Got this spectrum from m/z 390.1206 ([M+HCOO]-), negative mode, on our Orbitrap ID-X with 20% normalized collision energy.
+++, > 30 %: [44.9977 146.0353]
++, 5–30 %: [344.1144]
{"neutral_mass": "345.1226", "candidate_formulas": "C11H25ClFN5S2 (0.0 ppm), C15H20FNO7 (0.0 ppm), C19H15N5O2 (-0.5 ppm), C13H21Cl2N7 (-3.3 ppm), C9H24N5O5PS (-3.4 ppm); 32 CHNOPSFCl formulas within 5 ppm", "formula": "C19H15N5O2", "fragments": "344.1144 C19H14N5O2-; 146.0353 C7H4N3O-", "smiles": "O=C(NCCn1nnc2ccccc2c1=O)c1ccc2ncccc2c1"}
